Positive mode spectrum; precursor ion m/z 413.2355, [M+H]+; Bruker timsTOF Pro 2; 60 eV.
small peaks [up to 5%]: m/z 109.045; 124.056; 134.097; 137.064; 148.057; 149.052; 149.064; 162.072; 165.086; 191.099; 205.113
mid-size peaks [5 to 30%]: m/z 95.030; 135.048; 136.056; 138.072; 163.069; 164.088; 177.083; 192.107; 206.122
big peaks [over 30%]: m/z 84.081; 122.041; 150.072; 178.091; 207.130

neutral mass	412.2275
formula	C23H29FN4O2
groups	amide; tertiary amine; aniline nitrogen; benzene ring; piperazine; aryl fluoride
smiles	c1cc(NC(=O)CN(C)C(=O)C(C)N2CCN(c3ccc(F)cc3)CC2)ccc1C
